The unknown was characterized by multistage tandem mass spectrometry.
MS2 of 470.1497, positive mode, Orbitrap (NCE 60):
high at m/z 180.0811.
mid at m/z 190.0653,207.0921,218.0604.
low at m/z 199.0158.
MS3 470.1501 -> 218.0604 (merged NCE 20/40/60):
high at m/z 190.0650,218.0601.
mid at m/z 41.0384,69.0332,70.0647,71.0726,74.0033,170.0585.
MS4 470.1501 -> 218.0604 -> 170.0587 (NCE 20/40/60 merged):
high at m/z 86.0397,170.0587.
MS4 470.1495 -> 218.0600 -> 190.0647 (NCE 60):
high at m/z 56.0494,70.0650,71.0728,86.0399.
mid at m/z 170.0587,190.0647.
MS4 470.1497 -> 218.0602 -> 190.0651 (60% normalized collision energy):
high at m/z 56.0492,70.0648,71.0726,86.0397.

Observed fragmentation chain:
C22H21F5N3O3+ -(C7H13F5N2O2)-> C15H8NO+ -(CO)-> C14H8N+
C22H21F5N3O3+ -(C7H13F5N2O2)-> C15H8NO+ -(CO)-> C14H8N+
adduct	[M+H]+
formula	C22H20F5N3O3
class	Dibenzazepines
smiles	CC(C)(C(=O)NCC(F)(F)C(F)(F)F)C(=O)NC1C(=O)Nc2ccccc2-c2ccccc21
